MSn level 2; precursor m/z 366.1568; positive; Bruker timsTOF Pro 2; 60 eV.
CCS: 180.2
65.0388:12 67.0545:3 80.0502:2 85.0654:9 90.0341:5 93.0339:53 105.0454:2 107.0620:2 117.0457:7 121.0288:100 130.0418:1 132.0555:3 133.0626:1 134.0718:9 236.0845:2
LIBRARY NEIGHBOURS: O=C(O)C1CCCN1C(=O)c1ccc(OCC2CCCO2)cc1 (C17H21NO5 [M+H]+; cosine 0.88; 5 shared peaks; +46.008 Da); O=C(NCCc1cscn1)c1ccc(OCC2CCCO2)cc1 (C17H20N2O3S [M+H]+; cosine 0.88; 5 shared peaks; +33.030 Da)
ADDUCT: [M+H]+
NEUTRAL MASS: 365.1488
FORMULA: C19H19N5O3
FRAGMENTS: 121.0288 C7H5O2+, 93.0339 C6H5O+, 65.0388 C5H5+
SMILES: c1(C(=O)Nc2cccc(-n3cnnn3)c2)ccc(OCC2CCCO2)cc1
NAME: 4-[(oxolan-2-yl)methoxy]-N-[3-(1H-1,2,3,4-tetrazol-1-yl)phenyl]benzamide
